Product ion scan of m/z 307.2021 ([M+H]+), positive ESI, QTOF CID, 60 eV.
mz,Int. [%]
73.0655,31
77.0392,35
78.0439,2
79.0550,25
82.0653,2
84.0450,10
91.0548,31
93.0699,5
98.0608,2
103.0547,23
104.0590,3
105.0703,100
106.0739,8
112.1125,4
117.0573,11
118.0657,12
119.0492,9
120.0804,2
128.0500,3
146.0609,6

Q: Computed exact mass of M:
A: 306.1943
Q: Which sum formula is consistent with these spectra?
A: C17H26N2O3
Q: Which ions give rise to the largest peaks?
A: 105.0703 C8H9+; 91.0548 C7H7+; 79.0550 C6H7+; 77.0392 C6H5+; 73.0655 C4H9O+
Q: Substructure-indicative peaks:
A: 91.0548 = benzyl/tropylium; 77.0392 = phenyl
Q: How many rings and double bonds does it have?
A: 6
Q: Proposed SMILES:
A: COCc1ccccc1CNC(=O)N1CC(C)OC(C)(C)C1
